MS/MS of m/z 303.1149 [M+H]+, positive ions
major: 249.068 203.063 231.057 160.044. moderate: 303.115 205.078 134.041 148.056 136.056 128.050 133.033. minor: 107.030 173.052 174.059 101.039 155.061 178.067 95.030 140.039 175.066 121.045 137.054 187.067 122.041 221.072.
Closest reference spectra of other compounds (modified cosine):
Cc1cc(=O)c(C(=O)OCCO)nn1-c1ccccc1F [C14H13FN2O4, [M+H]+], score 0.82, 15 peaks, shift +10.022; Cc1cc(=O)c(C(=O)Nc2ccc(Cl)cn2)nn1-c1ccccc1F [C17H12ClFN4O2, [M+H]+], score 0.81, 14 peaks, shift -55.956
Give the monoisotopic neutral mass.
302.1067
Candidate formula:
C16H15FN2O3
What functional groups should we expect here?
ester; benzene ring; aryl fluoride
Structure, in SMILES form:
Cc1cc(=O)c(C(=O)OCC2CC2)nn1-c1ccccc1F
Instrument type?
Bruker timsTOF Pro 2
CE:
stepped 20/40/60 eV
CCS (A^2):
166.9
